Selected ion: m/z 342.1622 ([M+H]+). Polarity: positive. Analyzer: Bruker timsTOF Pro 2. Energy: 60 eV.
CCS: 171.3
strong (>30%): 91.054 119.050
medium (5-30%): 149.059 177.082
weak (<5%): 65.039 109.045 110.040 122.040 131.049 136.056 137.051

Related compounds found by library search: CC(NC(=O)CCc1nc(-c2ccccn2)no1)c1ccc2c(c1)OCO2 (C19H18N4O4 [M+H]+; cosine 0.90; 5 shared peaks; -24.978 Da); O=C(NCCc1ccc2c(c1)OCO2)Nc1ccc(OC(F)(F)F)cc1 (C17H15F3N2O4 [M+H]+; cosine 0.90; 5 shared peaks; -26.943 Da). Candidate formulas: C14H23F4N3S (+0.1 ppm), C12H20FN9S (+0.8 ppm), C19H20FN3O2 (+2.8 ppm), C13H25ClFN3O4 (+9.3 ppm); 44 CHNOPSFCl formulas within 10 ppm. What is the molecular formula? C19H20FN3O2. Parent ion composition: C19H21FN3O2+. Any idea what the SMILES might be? CCn1c(CNC(C)c2ccc3c(c2)OCO3)nc2cc(F)ccc21.
